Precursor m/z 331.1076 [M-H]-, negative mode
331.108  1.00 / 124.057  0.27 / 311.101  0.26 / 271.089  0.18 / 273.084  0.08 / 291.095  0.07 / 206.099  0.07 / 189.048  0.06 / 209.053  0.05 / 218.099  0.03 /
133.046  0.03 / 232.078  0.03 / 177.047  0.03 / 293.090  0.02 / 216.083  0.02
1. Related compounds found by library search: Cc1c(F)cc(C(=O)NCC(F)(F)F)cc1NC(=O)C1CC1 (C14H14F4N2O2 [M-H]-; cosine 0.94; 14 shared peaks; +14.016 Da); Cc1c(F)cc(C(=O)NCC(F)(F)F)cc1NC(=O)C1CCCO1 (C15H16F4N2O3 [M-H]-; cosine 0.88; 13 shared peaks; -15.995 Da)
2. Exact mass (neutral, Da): 332.1148
3. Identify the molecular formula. C15H16F4N2O2
4. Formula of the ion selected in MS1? C15H15F4N2O2-
5. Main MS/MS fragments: 311.101 C15H14F3N2O2-; 291.095 C15H13F2N2O2-; 273.084 C15H11F2N2O-; 271.089 C15H12FN2O2-; 124.057 C7H7FN-
6. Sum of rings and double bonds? 7
7. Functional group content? amide; benzene ring; trifluoromethyl; aryl fluoride
8. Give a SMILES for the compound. Cc1c(F)cc(C(=O)NCC(F)(F)F)cc1NC(=O)C1CC1C
9. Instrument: Bruker timsTOF Pro 2
10. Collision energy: 20/40/60 eV combined
11. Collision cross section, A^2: 172.0
